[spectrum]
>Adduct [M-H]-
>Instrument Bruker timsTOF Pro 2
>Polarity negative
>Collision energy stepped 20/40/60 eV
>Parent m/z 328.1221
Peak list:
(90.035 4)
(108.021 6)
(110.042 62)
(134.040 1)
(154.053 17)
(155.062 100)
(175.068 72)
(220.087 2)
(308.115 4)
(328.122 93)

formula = C16H16FN5O2
smiles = Cc1c(C(=O)Nc2cnn(CCO)c2)cnn1-c1ccccc1F
name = 1-(2-fluorophenyl)-N-[1-(2-hydroxyethyl)-1H-pyrazol-4-yl]-5-methyl-1H-pyrazole-4-carboxamide
